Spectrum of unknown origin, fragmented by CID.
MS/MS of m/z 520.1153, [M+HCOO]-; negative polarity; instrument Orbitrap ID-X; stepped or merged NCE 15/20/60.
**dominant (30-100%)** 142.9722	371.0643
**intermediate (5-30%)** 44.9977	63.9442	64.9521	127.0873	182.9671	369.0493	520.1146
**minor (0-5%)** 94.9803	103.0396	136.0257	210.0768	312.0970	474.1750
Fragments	369.0493 C16H18ClN2O2S2-; 142.9722 C6H4ClS-; 127.0873 C6H11N2O-
Formula	C20H30ClN3O2S3
Rdbe	7
Smiles	CN(C)CCSSCCNC(=O)C1CCN(C(=O)CSc2ccc(Cl)cc2)CC1
Name	6H05
